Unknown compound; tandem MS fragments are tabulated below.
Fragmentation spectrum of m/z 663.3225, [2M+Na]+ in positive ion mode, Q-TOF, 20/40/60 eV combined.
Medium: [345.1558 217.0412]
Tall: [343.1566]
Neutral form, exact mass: 320.1671. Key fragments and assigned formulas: 343.1566 C16H24N4NaOS+, 217.0412 C9H10N2NaOS+. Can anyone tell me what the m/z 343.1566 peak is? C16H24N4NaOS+. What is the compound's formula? C16H24N4OS. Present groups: tertiary amine; urea; piperazine; thiazole. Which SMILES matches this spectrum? Cc1cnc(C(NC(=O)N2CCN(C3CC3)CC2)C2CC2)s1. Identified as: 4-cyclopropyl-N-[cyclopropyl(5-methyl-1,3-thiazol-2-yl)methyl]piperazine-1-carboxamide.
